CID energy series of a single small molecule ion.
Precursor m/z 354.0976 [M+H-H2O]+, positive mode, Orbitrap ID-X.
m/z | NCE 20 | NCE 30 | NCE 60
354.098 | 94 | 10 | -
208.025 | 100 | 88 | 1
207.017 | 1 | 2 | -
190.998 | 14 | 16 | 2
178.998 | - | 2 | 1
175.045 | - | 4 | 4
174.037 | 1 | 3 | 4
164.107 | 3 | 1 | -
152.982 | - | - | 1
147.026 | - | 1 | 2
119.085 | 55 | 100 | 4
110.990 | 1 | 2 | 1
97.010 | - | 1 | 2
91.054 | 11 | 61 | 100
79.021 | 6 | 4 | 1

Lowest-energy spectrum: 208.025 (C10H10NS2+) on top. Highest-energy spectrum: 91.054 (C7H7+) on top.
Question: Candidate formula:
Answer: C20H21NO2S2
Question: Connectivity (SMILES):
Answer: CCC(C(=O)NCc1ccc(C(O)c2ccsc2)s1)c1ccccc1
